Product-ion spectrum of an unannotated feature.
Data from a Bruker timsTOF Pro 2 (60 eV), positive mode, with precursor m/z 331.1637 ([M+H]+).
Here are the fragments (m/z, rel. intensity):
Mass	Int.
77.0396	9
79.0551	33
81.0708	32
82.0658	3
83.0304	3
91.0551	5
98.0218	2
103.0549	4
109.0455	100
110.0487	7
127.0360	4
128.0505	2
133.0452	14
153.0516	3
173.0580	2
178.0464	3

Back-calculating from [M+H]+, 331.1637 - 1.0073 yields a neutral mass of 330.1564 Da.
Elemental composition C16H21F3N2O2 (+2.8 ppm, RDBE 6), picked from 45 formulas within 10 ppm.
MS2 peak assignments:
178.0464 C10H6F2N+, loss of C6H16FNO2
153.0516 C9H7F2+, loss of C7H15FN2O2
133.0452 C9H6F+, loss of C7H16F2N2O2
81.0708 C6H9+, loss of C10H13F3N2O2
The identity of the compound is CC1(C)C(O)CC1NC(=O)NC(Cc1ccccc1)C(F)(F)F, formula C16H21F3N2O2.
